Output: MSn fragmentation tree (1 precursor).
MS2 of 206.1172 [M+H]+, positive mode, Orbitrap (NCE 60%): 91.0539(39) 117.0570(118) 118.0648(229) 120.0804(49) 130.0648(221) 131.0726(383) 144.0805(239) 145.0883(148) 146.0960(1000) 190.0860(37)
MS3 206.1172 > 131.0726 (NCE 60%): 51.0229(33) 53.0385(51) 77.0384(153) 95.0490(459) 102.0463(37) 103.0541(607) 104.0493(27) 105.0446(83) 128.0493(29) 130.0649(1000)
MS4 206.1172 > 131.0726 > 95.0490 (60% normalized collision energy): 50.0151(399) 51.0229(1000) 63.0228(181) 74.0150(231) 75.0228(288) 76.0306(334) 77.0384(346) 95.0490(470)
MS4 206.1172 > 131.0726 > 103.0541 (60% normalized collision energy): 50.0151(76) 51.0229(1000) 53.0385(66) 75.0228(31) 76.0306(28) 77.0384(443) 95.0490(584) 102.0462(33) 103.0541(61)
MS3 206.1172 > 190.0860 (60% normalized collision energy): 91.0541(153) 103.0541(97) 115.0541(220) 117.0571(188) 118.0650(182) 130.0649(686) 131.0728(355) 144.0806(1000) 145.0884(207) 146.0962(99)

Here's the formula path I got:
C12H16NO2+ -(C3H7O2)-> C9H9N+ -(CH2N)-> C8H7+
C12H16NO2+ -(CH4)-> C11H12NO2+
- Which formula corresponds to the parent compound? C12H15NO2
- Give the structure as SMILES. CN(C)c1ccc(C2(C(=O)O)CC2)cc1
